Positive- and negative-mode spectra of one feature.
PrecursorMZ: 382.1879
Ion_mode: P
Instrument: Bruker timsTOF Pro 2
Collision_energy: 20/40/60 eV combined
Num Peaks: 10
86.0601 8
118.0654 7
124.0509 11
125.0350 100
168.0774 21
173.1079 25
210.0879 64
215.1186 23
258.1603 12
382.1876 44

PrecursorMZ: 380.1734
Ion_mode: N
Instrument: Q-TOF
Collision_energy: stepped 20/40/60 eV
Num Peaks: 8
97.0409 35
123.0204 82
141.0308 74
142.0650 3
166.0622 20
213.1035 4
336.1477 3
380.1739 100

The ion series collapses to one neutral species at 381.1806 from 382.1879 as [M+H]+, 381.1807 from 380.1734 as [M-H]-.
Elemental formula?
C20H23N5O3
Label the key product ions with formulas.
from the [M+H]+ precursor, 215.1186 C13H15N2O+, 210.0879 C9H12N3O3+, 173.1079 C11H13N2+, 168.0774 C7H10N3O2+, 125.0350 C5H5N2O2+
Assigned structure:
Cc1n[nH]c(C(=O)N2CCOCC2c2c(C)nn(-c3ccccc3)c2C)c1O
